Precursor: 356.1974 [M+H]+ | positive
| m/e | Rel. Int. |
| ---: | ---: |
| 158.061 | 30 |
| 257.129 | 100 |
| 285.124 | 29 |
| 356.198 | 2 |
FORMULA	C20H25N3O3
PRECURSOR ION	C20H26N3O3+
GROUPS	amide; methoxy; benzene ring; indole; pyrrolidine
SMILES	COC1CC(C(=O)N2CCCC2)N(C(=O)c2cc3ccc(C)cc3[nH]2)C1
INSTRUMENT	Bruker timsTOF Pro 2
COLLISION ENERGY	20 eV
CCS	190.7
